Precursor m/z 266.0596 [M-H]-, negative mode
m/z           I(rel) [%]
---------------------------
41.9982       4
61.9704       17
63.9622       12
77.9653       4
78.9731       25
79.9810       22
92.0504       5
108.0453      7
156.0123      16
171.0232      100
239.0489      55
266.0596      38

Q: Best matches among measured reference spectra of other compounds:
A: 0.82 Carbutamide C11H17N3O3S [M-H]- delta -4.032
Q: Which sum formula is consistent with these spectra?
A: C11H13N3O3S
Q: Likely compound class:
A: Benzene and substituted derivatives / Benzenesulfonamides
Q: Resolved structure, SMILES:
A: Cc1noc(NS(=O)(=O)c2ccc(N)cc2)c1C
Q: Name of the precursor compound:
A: sulfisoxazole
Q: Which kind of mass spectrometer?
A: Orbitrap ID-X, MSn scans merged into one pseudo-MS2
Q: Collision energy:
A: stepped or merged NCE 20/30/40/60
